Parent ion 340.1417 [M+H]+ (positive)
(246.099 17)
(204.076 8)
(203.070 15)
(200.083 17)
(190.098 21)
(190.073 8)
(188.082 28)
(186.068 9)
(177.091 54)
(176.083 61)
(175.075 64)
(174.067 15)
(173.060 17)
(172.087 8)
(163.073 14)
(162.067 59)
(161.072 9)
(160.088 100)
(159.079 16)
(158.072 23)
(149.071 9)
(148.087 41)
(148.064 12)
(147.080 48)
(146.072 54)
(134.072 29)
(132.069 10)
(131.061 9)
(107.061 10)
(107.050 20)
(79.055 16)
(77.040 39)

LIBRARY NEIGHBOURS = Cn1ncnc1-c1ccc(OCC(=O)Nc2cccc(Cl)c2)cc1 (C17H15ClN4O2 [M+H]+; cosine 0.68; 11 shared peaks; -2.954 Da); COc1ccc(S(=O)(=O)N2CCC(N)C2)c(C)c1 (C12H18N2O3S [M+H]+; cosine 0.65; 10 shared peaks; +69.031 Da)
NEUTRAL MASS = 339.1331
FORMULA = C17H17N5O3
DIAGNOSTIC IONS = 77.040 = phenyl
NAME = N-[4-methoxy-3-(5-methyl-1H-1,2,3,4-tetrazol-1-yl)phenyl]-2-phenoxyacetamide
SMILES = c1(-n2nnnc2C)cc(NC(=O)COc2ccccc2)ccc1OC
INSTRUMENT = Bruker timsTOF Pro 2
COLLISION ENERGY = 40 eV
CCS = 273.7
